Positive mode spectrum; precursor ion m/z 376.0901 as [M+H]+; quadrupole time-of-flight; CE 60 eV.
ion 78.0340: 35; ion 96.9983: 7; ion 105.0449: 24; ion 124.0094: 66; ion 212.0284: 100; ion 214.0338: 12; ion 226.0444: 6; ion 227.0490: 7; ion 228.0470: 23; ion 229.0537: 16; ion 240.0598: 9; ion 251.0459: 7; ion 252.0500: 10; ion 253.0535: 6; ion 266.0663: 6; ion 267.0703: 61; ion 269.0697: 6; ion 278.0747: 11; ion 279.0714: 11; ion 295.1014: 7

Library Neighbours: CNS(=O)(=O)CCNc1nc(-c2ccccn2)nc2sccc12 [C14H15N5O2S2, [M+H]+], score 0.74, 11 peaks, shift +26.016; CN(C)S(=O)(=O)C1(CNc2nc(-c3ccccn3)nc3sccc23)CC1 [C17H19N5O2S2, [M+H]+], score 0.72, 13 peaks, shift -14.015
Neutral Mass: 375.0824
Formula: C16H17N5O2S2
Smiles: NS(=O)(=O)C1(CNc2nc(-c3ccccn3)nc3sccc23)CCC1
